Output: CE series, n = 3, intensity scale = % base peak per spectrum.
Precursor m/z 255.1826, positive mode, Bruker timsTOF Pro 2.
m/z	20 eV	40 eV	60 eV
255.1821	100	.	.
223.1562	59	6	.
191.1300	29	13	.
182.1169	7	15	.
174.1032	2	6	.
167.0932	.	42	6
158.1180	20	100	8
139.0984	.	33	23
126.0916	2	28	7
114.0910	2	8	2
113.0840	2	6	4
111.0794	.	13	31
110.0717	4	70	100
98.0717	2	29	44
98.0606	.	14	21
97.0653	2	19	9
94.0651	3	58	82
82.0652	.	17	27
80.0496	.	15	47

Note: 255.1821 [C12H23N4O2+] is the top peak at low CE, replaced by 110.0717 [C5H8N3+] once the energy is high.
ADDUCT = [M+H]+
FRAGMENTS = 223.1562 C11H19N4O+, 191.1300 C10H15N4+, 167.0932 C7H11N4O+, 158.1180 C8H16NO2+, 139.0984 C6H11N4+, 126.0916 C7H12NO+, 111.0794 C7H11O+, 110.0717 C5H8N3+
FORMULA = C12H22N4O2
SMILES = CCc1nc(CN2CC(OC)CC2COC)n[nH]1
NAME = 5-ethyl-3-{[(2S,4S)-4-methoxy-2-(methoxymethyl)pyrrolidin-1-yl]methyl}-1H-1,2,4-triazole
